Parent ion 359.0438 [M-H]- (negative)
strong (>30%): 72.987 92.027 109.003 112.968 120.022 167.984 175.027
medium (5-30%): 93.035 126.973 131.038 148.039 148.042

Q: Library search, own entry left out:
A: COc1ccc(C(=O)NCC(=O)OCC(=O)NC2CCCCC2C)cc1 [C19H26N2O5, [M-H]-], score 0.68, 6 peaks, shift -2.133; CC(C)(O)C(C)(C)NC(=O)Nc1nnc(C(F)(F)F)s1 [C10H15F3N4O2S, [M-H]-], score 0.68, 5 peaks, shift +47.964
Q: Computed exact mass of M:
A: 360.0504
Q: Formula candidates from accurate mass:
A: C17H13ClN2O5 (-0.6 ppm), C13H11F3N4O3S (+1.9 ppm), C14H14ClFN2O6 (-3.8 ppm), C10H12N6O7S (+6.3 ppm), C15H10ClFN6O2 (-7.5 ppm); 158 CHNOPSFCl formulas within 10 ppm
Q: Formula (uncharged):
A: C13H11F3N4O3S
Q: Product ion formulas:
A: 167.984 C3HF3N3S-; 93.035 C6H5O-
Q: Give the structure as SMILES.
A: n1nc(C(F)(F)F)sc1NC(=O)CNC(=O)c1ccc(OC)cc1
Q: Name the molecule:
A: 2-[(4-methoxyphenyl)formamido]-N-[5-(trifluoromethyl)-1,3,4-thiadiazol-2-yl]acetamide
Q: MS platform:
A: Bruker timsTOF Pro 2
Q: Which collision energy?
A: 60 eV
Q: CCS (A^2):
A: 180.9
